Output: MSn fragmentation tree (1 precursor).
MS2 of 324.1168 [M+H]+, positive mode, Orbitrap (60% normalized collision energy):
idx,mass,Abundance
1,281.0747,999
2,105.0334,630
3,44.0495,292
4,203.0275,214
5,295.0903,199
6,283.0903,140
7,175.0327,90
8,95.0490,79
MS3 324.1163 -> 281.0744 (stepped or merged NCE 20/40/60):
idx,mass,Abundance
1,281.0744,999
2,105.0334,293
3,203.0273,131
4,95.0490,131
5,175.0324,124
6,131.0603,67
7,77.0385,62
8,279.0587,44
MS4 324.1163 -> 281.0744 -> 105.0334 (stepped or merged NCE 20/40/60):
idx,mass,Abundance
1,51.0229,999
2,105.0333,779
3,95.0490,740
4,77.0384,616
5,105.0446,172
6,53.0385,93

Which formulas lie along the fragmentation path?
C18H18N3OS+ -(C2H5N)-> C16H13N2OS+ -(C9H8N2S)-> C7H5O+
- Proposed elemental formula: C18H17N3OS
- Candidate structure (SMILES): CN1CCc2nc(SCC(=O)c3ccccc3)c(C#N)cc2C1
- What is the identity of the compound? 6-methyl-2-[(2-oxo-2-phenylethyl)sulfanyl]-5,6,7,8-tetrahydro[1,6]naphthyridine-3-carbonitrile
